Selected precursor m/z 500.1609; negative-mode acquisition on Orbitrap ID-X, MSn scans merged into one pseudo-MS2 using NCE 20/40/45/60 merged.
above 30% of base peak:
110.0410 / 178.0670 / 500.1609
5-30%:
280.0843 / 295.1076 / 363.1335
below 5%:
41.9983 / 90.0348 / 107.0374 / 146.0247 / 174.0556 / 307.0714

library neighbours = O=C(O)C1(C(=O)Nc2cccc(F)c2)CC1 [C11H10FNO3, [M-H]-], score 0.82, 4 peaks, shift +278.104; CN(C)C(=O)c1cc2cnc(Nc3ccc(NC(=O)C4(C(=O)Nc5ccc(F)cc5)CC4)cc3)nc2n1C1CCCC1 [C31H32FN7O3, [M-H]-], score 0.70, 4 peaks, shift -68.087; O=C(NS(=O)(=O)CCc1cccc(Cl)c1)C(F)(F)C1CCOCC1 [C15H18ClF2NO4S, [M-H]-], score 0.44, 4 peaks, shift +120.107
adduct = [M-H]-
candidate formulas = C20H37Cl2F4NS2 (+0.2 ppm), C24H23N9O2S (-2.7 ppm), C28H24FN3O5 (-3.6 ppm), C28H33Cl2NOS (+4.4 ppm); 181 CHNOPSFCl formulas within 5 ppm
formula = C28H24FN3O5
precursor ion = C28H23FN3O5-
fragments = 363.1335 C21H19N2O4-, 307.0714 C17H11N2O4-, 295.1076 C17H15N2O3-, 280.0843 C16H12N2O3-, 178.0670 C10H9FNO-, 174.0556 C10H8NO2-, 110.0410 C6H5FN-, 90.0348 C6H4N-
diagnostic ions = 41.9983 = cyanate
rdbe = 18
class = Ethers
smiles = COc1cc2nccc(Oc3ccc(NC(=O)C4(C(=O)Nc5ccc(F)cc5)CC4)cc3)c2cc1OC
name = Cabozantinib
